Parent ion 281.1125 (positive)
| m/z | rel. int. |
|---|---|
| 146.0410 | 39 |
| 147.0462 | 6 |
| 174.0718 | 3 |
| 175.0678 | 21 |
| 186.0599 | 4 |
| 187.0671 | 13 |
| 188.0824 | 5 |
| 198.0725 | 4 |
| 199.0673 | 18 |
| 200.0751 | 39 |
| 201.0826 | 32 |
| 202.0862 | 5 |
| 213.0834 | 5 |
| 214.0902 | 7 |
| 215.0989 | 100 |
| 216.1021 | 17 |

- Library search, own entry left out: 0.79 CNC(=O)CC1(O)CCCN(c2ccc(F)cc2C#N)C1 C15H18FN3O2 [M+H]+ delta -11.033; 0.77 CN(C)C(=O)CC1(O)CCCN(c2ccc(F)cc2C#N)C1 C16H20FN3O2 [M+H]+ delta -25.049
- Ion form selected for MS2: [M+H]+
- What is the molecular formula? C14H17FN2OS
- Give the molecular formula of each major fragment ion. 215.0989 C13H12FN2+; 200.0751 C12H9FN2+; 146.0410 C9H5FN+
- SMILES: CSCC(C)(O)CNc1ccc2ccc(F)cc2n1
- What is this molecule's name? 1-[(7-fluoroquinolin-2-yl)amino]-2-methyl-3-(methylsulfanyl)propan-2-ol
- Instrument: Bruker timsTOF Pro 2
- CE: 40 eV
- CCS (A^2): 161.7
